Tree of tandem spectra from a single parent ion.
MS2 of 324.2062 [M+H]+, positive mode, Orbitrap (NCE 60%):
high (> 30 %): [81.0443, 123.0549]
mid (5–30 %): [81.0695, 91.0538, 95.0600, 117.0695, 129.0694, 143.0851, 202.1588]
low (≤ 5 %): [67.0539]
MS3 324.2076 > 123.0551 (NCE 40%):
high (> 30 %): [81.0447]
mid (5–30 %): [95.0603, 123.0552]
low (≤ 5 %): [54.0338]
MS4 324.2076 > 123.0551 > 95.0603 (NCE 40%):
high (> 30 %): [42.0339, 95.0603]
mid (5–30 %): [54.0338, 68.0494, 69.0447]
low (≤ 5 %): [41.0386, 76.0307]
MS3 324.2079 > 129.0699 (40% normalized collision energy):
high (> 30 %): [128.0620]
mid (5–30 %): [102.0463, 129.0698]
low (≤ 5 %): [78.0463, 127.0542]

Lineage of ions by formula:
C20H26N3O+ -(C14H19N)-> C6H7N2O+ -(CO)-> C5H7N2+
C20H26N3O+ -(C10H17N3O)-> C10H9+
- Best-fit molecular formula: C20H25N3O
- Molecular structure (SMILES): O=C(CCc1ncc[nH]1)N1C2CCC1CC(Cc1ccccc1)C2
